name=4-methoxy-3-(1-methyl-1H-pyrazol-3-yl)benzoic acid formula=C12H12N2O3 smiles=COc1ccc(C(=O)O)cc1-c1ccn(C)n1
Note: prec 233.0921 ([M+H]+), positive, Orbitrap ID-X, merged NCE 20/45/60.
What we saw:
mz = [131.049, 131.060, 145.076, 146.084, 173.071, 174.079, 175.039, 177.042, 189.102, 201.066, 218.069, 233.092];
intensity = [3, 3, 9, 8, 3, 15, 7, 3, 5, 18, 40, 100];
assignment = ["", "", "C9H9N2+", "C9H10N2+", "C10H9N2O+", "C10H10N2O+", "", "", "C11H13N2O+", "C11H9N2O2+", "C11H10N2O3+", "C12H13N2O3+"]
